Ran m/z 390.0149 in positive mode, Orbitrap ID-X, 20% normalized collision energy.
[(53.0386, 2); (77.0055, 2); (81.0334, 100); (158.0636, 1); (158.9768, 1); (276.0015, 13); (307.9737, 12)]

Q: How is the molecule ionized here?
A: [M+H]+
Q: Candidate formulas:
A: C16H17Cl2NO2S2 (-0.4 ppm), C15H13Cl2NO7 (+1.8 ppm), C10H12ClF3N5O2PS (-3.5 ppm), C9H15Cl2F2NO9 (-4.0 ppm), C14H8Cl2F3N5O (+4.7 ppm); 95 CHNOPSFCl formulas within 5 ppm
Q: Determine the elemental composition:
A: C16H17Cl2NO2S2
Q: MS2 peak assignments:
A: 307.9737 C11H12Cl2NOS2+, 276.0015 C11H12Cl2NOS+, 81.0334 C5H5O+
Q: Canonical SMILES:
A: O=C(CSCc1c(Cl)cccc1Cl)NCCSCc1ccco1
